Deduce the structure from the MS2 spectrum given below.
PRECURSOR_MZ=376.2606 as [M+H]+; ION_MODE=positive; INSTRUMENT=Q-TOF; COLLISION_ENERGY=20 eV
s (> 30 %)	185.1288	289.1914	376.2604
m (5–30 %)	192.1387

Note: [M+H]+ assumed; M = 376.2606 - 1.0073 = 375.2533 Da.
Note: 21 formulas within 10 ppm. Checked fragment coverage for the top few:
C14H33N9OS +1.2 ppm, 100%
C21H33N3O3 +3.0 ppm, 100%
C15H34N7O2P +5.8 ppm, 100%
C14H30FN9O2 +7.1 ppm, 100%
Fragment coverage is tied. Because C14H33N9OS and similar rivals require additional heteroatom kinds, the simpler C21H33N3O3 is chosen (+3.0 ppm; RDBE 7).
Candidate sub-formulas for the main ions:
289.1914 C17H25N2O2+, loss of morpholine (C4H9NO)
192.1387 C12H18NO+, loss of C9H16N2O2
185.1288 C9H17N2O2+, loss of C12H17NO
The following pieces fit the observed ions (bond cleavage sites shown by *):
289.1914 *C(C)(C)CNC(=O)N1CCC(COCc2ccccc2)C1
192.1387 *N1CCC(COCc2ccccc2)C1
185.1288 *C(=O)NCC(C)(C)N1CCOCC1
Record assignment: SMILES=CC(C)(CNC(=O)N1CCC(COCc2ccccc2)C1)N1CCOCC1; formula=C21H33N3O3
No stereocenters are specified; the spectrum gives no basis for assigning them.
